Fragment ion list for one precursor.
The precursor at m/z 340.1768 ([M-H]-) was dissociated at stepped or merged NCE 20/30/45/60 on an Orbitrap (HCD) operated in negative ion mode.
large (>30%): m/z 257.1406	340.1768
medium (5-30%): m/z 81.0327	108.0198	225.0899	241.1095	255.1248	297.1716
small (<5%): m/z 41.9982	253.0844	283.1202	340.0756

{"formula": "C18H23N5O2", "smiles": "c1(NC(=O)c2cc(C)c(CNC)c(C)c2)cn[nH]c1C(=O)NC1CC1"}
